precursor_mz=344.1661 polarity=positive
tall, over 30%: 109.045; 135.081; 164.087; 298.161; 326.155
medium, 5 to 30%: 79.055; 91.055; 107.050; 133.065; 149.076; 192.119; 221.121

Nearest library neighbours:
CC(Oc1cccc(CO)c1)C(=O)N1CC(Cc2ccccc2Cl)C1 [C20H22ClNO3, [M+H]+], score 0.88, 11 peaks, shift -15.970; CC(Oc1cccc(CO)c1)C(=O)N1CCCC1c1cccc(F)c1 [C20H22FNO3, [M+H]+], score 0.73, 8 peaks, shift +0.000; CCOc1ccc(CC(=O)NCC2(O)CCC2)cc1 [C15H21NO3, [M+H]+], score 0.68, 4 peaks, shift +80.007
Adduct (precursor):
[M+H]+
Formula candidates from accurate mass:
C20H22FNO3 (+1.3 ppm), C12H27ClFN5OS (-6.0 ppm), C15H28F3NS2 (-7.9 ppm), C13H27FNO6P (+8.2 ppm), C9H26N7O3PS (+9.6 ppm); 48 CHNOPSFCl formulas within 10 ppm
Provide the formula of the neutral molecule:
C20H22FNO3
Can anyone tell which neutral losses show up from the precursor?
H2O (water) to 326.155
Any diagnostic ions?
109.045 = fluorobenzyl; 91.055 = benzyl/tropylium
What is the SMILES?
CC(Oc1cccc(CO)c1)C(=O)N1CC(Cc2ccccc2F)C1
Give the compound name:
1-{3-[(2-fluorophenyl)methyl]azetidin-1-yl}-2-[3-(hydroxymethyl)phenoxy]propan-1-one
MS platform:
Bruker timsTOF Pro 2
Which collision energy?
20/40/60 eV combined
Collision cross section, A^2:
182.5
